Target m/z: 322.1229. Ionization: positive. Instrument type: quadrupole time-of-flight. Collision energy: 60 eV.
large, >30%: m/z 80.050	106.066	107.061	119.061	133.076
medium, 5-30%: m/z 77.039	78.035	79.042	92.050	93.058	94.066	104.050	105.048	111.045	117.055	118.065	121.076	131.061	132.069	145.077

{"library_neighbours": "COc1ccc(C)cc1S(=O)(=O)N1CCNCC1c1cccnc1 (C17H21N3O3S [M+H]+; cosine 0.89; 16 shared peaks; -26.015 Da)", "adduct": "[M+H]+", "neutral_mass": "321.1147", "candidate_formulas": "C15H19N3O3S (+2.8 ppm), C14H24ClNO3S (-2.9 ppm), C12H23ClF3NOS (+4.8 ppm); 53 CHNOPSFCl formulas within 10 ppm", "formula": "C15H19N3O3S", "fragments": "119.061 C7H7N2+; 107.061 C6H7N2+; 106.066 C7H8N+", "rdbe": "8", "smiles": "Cc1cc(S(=O)(=O)N2CCNCC2c2cccnc2)c(C)o1"}
